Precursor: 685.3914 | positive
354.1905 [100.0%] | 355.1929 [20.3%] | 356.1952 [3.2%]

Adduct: [2M+Na]+
Formula: C17H25N5O2
Instrument: Bruker timsTOF Pro 2
Collision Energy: 40 eV
Ccs: 263.9
